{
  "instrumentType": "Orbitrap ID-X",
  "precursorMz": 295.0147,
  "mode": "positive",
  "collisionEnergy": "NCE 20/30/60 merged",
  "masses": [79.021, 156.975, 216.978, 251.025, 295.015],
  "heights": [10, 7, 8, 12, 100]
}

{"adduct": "[M+Na]+", "precursor_ion": "C13H8N2NaO3S+", "fragments": "251.025 C12H8N2NaOS+", "neutral_losses": "CO2 (carbon dioxide) to 251.025", "formula": "C13H8N2O3S", "smiles": "O=C(O)c1cnc2scc(-c3ccccc3)n2c1=O"}
